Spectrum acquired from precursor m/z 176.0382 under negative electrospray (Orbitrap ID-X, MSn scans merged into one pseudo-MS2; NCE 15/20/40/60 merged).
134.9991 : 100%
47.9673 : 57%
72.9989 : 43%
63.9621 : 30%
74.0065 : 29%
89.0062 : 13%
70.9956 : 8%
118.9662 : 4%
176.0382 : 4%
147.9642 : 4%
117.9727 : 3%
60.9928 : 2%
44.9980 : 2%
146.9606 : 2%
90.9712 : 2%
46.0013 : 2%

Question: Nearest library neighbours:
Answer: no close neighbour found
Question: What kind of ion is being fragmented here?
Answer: [M-H]-
Question: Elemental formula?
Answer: C6H11NO3S
Question: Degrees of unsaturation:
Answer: 2
Question: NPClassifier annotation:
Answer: Amino acids and Peptides > Small peptides > Aminoacids
Question: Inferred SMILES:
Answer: C=CC[S+]([O-])CC(N)C(=O)O
Question: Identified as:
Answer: Alliin
Question: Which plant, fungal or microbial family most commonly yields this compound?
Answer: Amaryllidaceae
